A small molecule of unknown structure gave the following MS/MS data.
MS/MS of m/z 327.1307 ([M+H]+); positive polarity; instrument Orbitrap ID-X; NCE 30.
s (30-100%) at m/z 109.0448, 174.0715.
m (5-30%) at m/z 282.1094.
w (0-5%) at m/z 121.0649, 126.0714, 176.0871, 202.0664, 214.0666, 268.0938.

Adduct [M+H]+ -> M = 327.1307 - 1.0073 = 326.1234 Da
At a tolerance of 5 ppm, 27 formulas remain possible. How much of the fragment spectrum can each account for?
C19H16F2N2O +1.1 ppm, 100%
C9H14F4N8O +2.3 ppm, 100%
C16H17F3N2O2 -2.4 ppm, 98%
C9H17F3N8S -4.5 ppm, 80%
C22H15FN2 +4.6 ppm, 80%
No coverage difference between C19H16F2N2O and C9H14F4N8O was observed; formula = C19H16F2N2O (+1.1 ppm, RDBE 12).
Fragments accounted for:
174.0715 C11H9FN+, loss of C8H8FNO
109.0448 C7H6F+, loss of C12H11FN2O; fluorobenzyl
Annotated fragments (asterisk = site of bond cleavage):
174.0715 *Cc1cccn1-c1ccc(F)cc1
109.0448 *Cc1ccc(F)cc1
Pretty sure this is 2-[1-(4-FLUOROPHENYL)-1H-PYRROL-2-YL]-N-[(4-FLUOROPHENYL)METHYL]ACETAMIDE, C19H16F2N2O, SMILES O=C(Cc1cccn1-c1ccc(F)cc1)NCc1ccc(F)cc1.
